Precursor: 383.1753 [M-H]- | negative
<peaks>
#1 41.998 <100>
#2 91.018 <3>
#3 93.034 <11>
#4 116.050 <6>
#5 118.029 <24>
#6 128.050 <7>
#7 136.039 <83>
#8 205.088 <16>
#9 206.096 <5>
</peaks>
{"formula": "C25H24N2O2", "precursor_ion": "C25H23N2O2-", "fragments": "136.039 C7H6NO2-; 118.029 C7H4NO-; 41.998 CNO-", "smiles": "c1ccccc1C(CNC(=O)c1ccccc1OCC)c1c[nH]c2ccccc12", "instrument": "Orbitrap ID-X", "collision_energy": "60% (normalized)"}
